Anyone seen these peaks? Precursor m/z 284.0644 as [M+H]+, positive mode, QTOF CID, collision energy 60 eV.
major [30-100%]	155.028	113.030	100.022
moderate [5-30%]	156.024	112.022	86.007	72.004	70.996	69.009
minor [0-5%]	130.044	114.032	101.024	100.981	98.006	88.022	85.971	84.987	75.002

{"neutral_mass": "283.0562", "precursor_ion": "C10H14N5OS2+", "formula": "C10H13N5OS2", "rdbe": "7", "groups": "urea; thiazole", "smiles": "CCc1nnc(NC(=O)NCc2cnc(C)s2)s1"}
